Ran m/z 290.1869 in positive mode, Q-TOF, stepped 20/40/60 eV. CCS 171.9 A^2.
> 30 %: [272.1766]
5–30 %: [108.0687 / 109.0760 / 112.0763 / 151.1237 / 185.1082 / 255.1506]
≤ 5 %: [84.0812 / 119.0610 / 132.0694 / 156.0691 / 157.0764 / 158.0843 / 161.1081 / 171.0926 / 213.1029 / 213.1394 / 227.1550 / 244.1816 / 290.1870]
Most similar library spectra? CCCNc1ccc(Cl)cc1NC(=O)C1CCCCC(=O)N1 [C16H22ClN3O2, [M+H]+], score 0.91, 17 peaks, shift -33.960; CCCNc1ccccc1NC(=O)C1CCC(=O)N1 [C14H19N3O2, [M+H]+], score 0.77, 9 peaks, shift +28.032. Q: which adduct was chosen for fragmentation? [M+H]+. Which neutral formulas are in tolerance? C9H23N9S (-0.3 ppm), C16H23N3O2 (+2.1 ppm), C14H28NO3P (-3.7 ppm), C15H28ClNO2 (-4.3 ppm), C13H27N3O2S (-9.6 ppm); 9 CHNOPSFCl formulas within 10 ppm. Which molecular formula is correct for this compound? C16H23N3O2. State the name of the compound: 7-oxo-N-[2-(propylamino)phenyl]azepane-2-carboxamide. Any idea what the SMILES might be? CCCNc1ccccc1NC(=O)C1CCCCC(=O)N1.
